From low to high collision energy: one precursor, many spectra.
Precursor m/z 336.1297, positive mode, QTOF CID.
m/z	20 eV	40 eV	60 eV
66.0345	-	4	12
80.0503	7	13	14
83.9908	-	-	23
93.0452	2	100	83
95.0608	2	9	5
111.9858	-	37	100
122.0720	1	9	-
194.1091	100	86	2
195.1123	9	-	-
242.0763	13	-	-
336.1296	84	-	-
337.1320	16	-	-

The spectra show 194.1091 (C10H13FN3+) as the strongest signal at low energy, with 111.9858 (C4H2NOS+) taking its place at high energy.
Q: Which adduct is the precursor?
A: [M+H]+
Q: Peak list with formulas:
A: 242.0763 C10H13FN3OS+, 194.1091 C10H13FN3+, 111.9858 C4H2NOS+, 93.0452 C5H5N2+
Q: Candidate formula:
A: C15H18FN5OS
Q: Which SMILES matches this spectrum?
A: CN(CC1CC(F)CN1Cc1cncnc1)C(=O)c1cscn1
Q: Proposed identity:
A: N-{[(2S,4S)-4-fluoro-1-[(pyrimidin-5-yl)methyl]pyrrolidin-2-yl]methyl}-N-methyl-1,3-thiazole-4-carboxamide
